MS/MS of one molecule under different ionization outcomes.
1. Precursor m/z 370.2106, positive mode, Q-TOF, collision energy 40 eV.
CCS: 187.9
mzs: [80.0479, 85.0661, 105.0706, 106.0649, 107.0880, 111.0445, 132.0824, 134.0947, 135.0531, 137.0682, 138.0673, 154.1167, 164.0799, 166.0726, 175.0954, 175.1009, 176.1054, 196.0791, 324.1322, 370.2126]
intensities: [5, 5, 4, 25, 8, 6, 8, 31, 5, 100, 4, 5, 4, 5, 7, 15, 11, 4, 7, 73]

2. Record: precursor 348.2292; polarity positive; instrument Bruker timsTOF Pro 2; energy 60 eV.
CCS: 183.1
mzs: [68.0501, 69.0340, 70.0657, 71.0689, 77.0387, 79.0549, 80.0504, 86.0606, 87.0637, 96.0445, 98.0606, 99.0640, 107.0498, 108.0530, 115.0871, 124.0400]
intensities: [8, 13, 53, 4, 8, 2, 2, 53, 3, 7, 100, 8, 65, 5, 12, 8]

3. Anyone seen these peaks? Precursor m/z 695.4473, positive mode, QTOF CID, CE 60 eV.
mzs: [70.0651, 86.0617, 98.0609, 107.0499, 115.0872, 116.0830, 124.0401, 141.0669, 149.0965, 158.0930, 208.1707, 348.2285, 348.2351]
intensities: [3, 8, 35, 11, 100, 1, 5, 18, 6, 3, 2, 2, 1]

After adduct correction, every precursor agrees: 347.2214 from 370.2106 as [M+Na]+, 347.2219 from 348.2292 as [M+H]+, 347.2200 from 695.4473 as [2M+H]+.
1. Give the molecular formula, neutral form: C19H29N3O3
2. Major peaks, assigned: from the [2M+H]+ precursor, 141.0669 C6H9N2O2+; 115.0872 C5H11N2O+; 107.0499 C7H7O+; 98.0609 C5H8NO+; 86.0617 C4H8NO+
3. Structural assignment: CC(CCc1ccc(OC(C)C)cc1)NC(=O)N1CCC(C(N)=O)C1
